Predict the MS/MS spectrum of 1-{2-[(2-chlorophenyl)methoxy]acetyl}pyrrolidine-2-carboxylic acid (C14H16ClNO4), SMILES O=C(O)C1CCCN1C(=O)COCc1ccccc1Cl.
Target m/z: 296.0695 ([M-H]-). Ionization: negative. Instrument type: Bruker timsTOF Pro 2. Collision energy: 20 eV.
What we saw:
296.069 999
181.006 29
171.053 74
170.046 89
154.050 40
153.011 22
126.055 20
125.016 174
114.056 426
112.076 375
98.060 24
Collision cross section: 169.1
